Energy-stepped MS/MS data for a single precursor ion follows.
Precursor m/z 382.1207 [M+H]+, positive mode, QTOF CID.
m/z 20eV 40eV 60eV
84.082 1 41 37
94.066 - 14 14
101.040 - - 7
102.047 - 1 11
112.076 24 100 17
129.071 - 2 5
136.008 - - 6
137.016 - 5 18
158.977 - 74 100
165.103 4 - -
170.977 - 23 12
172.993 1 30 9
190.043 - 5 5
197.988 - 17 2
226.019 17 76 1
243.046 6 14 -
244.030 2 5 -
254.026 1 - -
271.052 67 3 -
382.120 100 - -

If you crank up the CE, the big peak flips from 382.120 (C17H22Cl2N5O+) to 158.977 (C7H5Cl2+).
Assign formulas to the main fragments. 271.052 C11H13Cl2N4+; 172.993 C8H7Cl2+; 170.977 C8H5Cl2+; 158.977 C7H5Cl2+; 137.016 C8H6Cl+; 112.076 C6H10NO+; 102.047 C8H6+; 94.066 C6H8N+. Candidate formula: C17H21Cl2N5O. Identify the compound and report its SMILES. n1nc(CNC(=O)C2CCNCC2)cn1CCc1cc(Cl)ccc1Cl.
